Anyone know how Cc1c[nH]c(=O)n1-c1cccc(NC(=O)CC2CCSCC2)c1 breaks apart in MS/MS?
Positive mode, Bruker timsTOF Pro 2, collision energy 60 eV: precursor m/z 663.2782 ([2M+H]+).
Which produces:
s (above 30% of base peak): 143.0527, 190.0985 | m (5-30%): 99.0264, 115.0583
Ion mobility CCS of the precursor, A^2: 264.6
